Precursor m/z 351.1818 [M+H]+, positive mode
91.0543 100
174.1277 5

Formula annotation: C20H22N4O2
Top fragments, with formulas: 174.1277 C12H16N+, 91.0543 C7H7+
Fragment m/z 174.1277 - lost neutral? C8H7N3O2
Calculate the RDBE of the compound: 12
Give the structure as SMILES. COc1cc(-c2noc(C3CCCCN3Cc3ccccc3)n2)ccn1
Instrument: Bruker timsTOF Pro 2
Energy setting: 60 eV
Collision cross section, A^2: 189.5
